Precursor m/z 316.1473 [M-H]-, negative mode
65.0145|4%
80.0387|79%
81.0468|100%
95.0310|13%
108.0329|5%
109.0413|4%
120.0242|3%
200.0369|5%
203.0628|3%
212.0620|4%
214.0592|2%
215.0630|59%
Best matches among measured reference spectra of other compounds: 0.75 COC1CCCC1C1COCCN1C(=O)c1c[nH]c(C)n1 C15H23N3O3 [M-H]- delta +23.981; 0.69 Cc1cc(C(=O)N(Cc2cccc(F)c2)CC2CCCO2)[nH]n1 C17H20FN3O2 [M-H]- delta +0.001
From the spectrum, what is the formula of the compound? C17H20FN3O2
Annotate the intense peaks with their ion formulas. 215.0630 C12H8FN2O-; 212.0620 C12H7FN3-; 108.0329 C5H4N2O-; 95.0310 C6H4F-; 65.0145 C3HN2-
Precursor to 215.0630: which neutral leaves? C5H11NO
Please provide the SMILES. c1(C(=O)N(Cc2ccc(F)cc2)C2CCOCC2)c[nH]c(C)n1
Instrument: Bruker timsTOF Pro 2
Which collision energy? 60 eV
CCS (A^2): 178.1
